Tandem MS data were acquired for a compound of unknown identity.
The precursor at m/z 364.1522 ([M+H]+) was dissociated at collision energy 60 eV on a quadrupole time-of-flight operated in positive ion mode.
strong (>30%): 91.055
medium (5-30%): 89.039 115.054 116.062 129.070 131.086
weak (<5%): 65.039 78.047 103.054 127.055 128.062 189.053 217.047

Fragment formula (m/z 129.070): C10H9+
Anyone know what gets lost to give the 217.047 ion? C10H13N
Elemental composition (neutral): C20H20F3NO2
Molecular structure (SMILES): O=C(NC(c1ccccc1)C1CC1)c1ccc(COCC(F)(F)F)cc1
